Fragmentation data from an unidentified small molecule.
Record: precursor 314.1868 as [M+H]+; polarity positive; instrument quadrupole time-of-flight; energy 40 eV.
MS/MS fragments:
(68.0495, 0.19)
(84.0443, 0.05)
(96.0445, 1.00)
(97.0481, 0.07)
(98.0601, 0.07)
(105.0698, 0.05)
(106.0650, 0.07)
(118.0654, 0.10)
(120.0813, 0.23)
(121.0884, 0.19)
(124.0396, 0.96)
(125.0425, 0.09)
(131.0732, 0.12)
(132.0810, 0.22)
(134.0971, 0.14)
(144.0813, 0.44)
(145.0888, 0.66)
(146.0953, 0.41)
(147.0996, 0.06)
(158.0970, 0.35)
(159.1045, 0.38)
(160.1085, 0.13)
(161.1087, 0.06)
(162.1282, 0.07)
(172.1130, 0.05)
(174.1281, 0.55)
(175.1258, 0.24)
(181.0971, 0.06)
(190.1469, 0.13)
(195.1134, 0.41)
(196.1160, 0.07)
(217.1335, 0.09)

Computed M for [M+H]+: 314.1868 - 1.0073 = 313.1795
We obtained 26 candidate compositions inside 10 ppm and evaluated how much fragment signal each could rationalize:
C18H23N3O2 +1.6 ppm, 88%
C15H24FN3O3 -2.1 ppm, 76%
C15H27N3O2S -9.2 ppm, 81%
C18H23N3O2 is favoured by the fragmentation data (+1.6 ppm; RDBE 9).
With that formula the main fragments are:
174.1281 C12H16N+, loss of C6H8N2O2
145.0888 C10H11N+, loss of C8H13N2O2
144.0813 C10H10N+, loss of C8H14N2O2
124.0396 C6H6NO2+, loss of C12H18N2
96.0445 C5H6NO+, loss of C13H18N2O
Annotation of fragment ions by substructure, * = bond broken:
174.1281 *Cc1ccccc1N(C)CC(*)CC
124.0396 *C(=O)c1oc(C)nc1C
96.0445 *c1oc(C)nc1C
Identified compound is 4-(2,4-dimethyl-1,3-oxazole-5-carbonyl)-3-ethyl-1-methyl-2,3,4,5-tetrahydro-1H-1,4-benzodiazepine; C18H23N3O2; CCC1CN(C)c2ccccc2CN1C(=O)c1oc(C)nc1C
